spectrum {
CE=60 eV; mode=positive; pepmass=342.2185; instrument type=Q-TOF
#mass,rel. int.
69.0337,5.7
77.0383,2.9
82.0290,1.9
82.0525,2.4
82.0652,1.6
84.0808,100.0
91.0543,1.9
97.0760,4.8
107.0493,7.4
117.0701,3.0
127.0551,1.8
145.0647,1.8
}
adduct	[M+H]+
formula	C20H27N3O2
smiles	CCc1nccn1C1CCCN(C(=O)CCCOc2ccccc2)C1
